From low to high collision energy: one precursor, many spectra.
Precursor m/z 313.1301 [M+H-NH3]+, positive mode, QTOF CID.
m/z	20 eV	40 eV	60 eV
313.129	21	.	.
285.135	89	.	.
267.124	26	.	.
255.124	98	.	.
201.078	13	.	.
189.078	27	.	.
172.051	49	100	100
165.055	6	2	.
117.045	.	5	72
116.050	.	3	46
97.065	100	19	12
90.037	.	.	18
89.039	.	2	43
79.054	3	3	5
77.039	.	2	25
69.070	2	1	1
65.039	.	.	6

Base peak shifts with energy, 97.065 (C6H9O+) first, then 172.051 (C9H6N3O+) at the top of the ramp.
Q: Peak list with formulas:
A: 285.135 C15H17N4O2+, 267.124 C15H15N4O+, 255.124 C14H15N4O+, 201.078 C10H9N4O+, 189.078 C9H9N4O+, 172.051 C9H6N3O+, 97.065 C6H9O+, 77.039 C6H5+
Q: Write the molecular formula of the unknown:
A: C16H19N5O3
Q: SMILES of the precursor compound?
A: NC(=O)C1(CNC(=O)c2cnn(-c3ccccc3)n2)CCOCC1
Q: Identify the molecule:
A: N-[(4-carbamoyloxan-4-yl)methyl]-2-phenyl-2H-1,2,3-triazole-4-carboxamide
